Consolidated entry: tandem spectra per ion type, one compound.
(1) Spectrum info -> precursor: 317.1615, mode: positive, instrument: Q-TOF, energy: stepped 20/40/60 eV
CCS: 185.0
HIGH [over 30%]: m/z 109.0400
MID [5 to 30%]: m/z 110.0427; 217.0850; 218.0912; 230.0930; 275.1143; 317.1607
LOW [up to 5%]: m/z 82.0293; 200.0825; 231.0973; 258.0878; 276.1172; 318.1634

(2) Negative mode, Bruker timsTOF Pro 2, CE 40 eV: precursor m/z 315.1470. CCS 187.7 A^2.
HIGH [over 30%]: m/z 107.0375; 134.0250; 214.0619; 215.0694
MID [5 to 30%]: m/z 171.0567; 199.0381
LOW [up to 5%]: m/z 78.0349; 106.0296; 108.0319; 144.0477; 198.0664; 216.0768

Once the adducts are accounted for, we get 316.1542 from 317.1615 as [M+H]+; 316.1543 from 315.1470 as [M-H]-.
Which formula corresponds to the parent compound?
C16H20N4O3
Assigned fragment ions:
from the [M-H]- precursor, 216.0768 C11H10N3O2-, 214.0619 C11H8N3O2-, 171.0567 C10H7N2O-, 134.0250 C7H4NO2-, 108.0319 C5H4N2O-
Compound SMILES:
CC(C)NC(=O)COc1ccc(NC(=O)c2cnn(C)c2)cc1
What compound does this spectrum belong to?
1-methyl-N-(4-{[(propan-2-yl)carbamoyl]methoxy}phenyl)-1H-pyrazole-4-carboxamide
